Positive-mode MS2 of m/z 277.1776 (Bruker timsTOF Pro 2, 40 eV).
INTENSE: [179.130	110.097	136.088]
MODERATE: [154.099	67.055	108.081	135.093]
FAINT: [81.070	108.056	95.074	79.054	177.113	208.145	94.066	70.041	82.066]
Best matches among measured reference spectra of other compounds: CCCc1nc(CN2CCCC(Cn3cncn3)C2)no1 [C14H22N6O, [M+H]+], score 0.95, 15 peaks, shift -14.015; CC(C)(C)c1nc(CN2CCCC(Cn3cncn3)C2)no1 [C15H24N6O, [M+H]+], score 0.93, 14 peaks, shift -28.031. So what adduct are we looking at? [M+H]+. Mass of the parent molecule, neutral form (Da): 276.1699. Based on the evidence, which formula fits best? C13H20N6O. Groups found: tertiary amine; piperidine. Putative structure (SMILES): n1cncn1CC1CCCN(Cc2noc(CC)n2)C1. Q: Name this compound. 1-[(5-ethyl-1,2,4-oxadiazol-3-yl)methyl]-3-[(1H-1,2,4-triazol-1-yl)methyl]piperidine.
